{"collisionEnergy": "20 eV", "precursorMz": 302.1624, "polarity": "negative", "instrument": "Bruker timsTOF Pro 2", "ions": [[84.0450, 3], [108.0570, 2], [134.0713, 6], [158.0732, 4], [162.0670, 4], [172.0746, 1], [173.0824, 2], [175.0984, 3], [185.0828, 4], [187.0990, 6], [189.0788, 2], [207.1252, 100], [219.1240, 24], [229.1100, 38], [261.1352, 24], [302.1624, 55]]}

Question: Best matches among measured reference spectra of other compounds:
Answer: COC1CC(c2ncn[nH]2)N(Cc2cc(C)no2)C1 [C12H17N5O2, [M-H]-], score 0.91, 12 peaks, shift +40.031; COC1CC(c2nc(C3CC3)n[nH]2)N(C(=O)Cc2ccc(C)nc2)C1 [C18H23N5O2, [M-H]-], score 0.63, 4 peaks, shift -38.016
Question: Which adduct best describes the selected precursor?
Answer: [M-H]-
Question: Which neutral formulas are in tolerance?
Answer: C7H23ClFN9O (-0.4 ppm), C15H21N5O2 (+0.5 ppm), C15H29NOS2 (+2.0 ppm), C14H25NO6 (+4.9 ppm), C14H26ClN3O2 (-5.5 ppm); 14 CHNOPSFCl formulas within 10 ppm
Question: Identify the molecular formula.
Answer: C15H21N5O2
Question: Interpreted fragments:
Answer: 261.1352 C13H17N4O2-, 229.1100 C12H13N4O-, 207.1252 C10H15N4O-
Question: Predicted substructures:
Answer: methoxy; tertiary amine; pyrrolidine
Question: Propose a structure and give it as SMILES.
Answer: COC1CC(c2nc(C3CC3)n[nH]2)N(Cc2cc(C)no2)C1
